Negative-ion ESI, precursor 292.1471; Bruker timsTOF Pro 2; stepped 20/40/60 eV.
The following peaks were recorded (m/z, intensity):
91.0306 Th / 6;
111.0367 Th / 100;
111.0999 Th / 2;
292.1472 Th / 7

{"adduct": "[M-H]-", "formula": "C15H20FN3O2", "fragments": "111.0367 C5H4FN2-, 91.0306 C5H3N2-", "smiles": "c1(F)cnccc1NC(=O)NCC1CCOC2(CCC2)C1"}
